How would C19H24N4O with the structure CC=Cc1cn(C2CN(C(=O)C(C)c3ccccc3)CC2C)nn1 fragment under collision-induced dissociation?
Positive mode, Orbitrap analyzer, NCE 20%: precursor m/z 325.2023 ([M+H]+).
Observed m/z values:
mz,intensity,formula
84.0804,999,C5H10N+
105.0695,123,C8H9+
110.0708,37,C5H8N3+
148.1116,123,C10H14N+
165.1382,92,
216.1381,160,C14H18NO+
325.2020,157,C19H25N4O+
